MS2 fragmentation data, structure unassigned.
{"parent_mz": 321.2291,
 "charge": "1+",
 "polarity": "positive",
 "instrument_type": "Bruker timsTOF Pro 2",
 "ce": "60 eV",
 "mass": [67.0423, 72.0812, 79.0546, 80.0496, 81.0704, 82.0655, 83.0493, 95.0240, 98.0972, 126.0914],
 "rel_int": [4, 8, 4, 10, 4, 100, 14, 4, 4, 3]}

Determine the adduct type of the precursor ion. [M+H]+. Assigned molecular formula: C17H28N4O2. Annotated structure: CC(C)(CN)C(=O)N1CCC(Cc2nc(C3CCC3)no2)CC1.
